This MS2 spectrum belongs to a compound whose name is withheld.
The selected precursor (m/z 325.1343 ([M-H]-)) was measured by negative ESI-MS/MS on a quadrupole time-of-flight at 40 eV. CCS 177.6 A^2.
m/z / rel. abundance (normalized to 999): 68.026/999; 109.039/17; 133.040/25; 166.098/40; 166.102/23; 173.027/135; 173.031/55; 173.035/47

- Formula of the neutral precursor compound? C14H22N4O3S
- What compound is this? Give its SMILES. C1C(n2cncn2)CCCN1C(=O)CS(=O)(=O)C1CCCC1
